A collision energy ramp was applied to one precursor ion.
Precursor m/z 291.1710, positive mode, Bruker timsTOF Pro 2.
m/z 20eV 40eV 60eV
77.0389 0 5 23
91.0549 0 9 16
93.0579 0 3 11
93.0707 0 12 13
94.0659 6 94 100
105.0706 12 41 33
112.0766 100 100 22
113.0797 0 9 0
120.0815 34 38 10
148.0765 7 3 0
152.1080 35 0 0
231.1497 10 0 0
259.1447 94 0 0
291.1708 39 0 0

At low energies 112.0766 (C6H10NO+) dominates the spectrum; 94.0659 (C6H8N+) does so at high energies.
Precursor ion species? [M+H]+
Can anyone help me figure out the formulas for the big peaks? 259.1447 C15H19N2O2+; 231.1497 C14H19N2O+; 152.1080 C9H14NO+; 120.0815 C8H10N+; 112.0766 C6H10NO+; 105.0706 C8H9+; 94.0659 C6H8N+; 93.0707 C7H9+
Best-fit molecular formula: C16H22N2O3
Structure, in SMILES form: COCc1ccccc1CNC(=O)C1CC2OCCC2N1
